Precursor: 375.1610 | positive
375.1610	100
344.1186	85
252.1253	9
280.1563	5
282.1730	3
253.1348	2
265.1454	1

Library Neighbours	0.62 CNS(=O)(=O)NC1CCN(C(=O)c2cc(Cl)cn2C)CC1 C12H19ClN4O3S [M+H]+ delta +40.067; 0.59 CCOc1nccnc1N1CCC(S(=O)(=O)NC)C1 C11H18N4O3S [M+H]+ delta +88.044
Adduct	[M+H]+
Neutral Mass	374.1525
Candidate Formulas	C16H27ClN4O2S (-1.6 ppm), C11H21F3N6O5 (+3.1 ppm), C17H22N6O2S (+3.3 ppm), C22H24F2OS (+5.7 ppm); 100 CHNOPSFCl formulas within 10 ppm
Formula	C17H22N6O2S
Fragments	344.1186 C16H18N5O2S+; 282.1730 C16H20N5+; 280.1563 C16H18N5+; 252.1253 C14H14N5+
Smiles	CNS(=O)(=O)NC1CCN(c2nc3cc(C)nn3c3ccccc23)CC1
Name	methyl[(1-{2-methylpyrazolo[1,5-a]quinazolin-5-yl}piperidin-4-yl)sulfamoyl]amine
Instrument	Bruker timsTOF Pro 2
Collision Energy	20 eV
Ccs	184.4
